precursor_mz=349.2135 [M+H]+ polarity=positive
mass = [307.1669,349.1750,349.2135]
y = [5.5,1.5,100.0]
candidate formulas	C20H24N6 (-0.1 ppm), C18H33ClO4 (-1.5 ppm), C19H34ClFS (+2.4 ppm), C9H26F2N8O4 (+4.9 ppm); 15 CHNOPSFCl formulas within 5 ppm
formula	C20H24N6
precursor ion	C20H25N6+
fragments	307.1669 C17H19N6+
neutral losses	C3H6 (propene) to 307.1669
groups	benzene ring, pyrrolidine, imidazole, pyrimidine
smiles	CC(C)n1c(N2CC3CN(c4ccncn4)CC3C2)nc2ccccc21
name	1-(propan-2-yl)-2-[5-(pyrimidin-4-yl)-octahydropyrrolo[3,4-c]pyrrol-2-yl]-1H-1,3-benzodiazole
instrument	Orbitrap ID-X
collision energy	20% (normalized)
